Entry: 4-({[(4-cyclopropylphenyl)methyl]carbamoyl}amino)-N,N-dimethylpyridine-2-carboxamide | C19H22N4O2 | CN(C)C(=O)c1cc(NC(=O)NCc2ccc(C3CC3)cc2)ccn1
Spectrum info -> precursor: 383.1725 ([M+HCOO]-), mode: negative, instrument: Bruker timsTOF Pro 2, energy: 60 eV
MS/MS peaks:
93.0450  81 C5H5N2- | 121.0410  45 C6H5N2O- | 134.0707  49 C7H8N3- | 149.0598  329 | 164.0831  999 C8H10N3O-
